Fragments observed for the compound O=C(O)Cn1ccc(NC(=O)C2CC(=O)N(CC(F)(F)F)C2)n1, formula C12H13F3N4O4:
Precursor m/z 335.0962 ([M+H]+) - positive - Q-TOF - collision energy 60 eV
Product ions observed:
(92.0312) 39 C3H4F2N+
(96.0562) 63 C4H6N3+
(108.0563) 11
(110.0222) 11 C3H3F3N+
(112.0376) 40 C3H5F3N+
(122.0720) 20
(150.0673) 32
(178.0625) 100
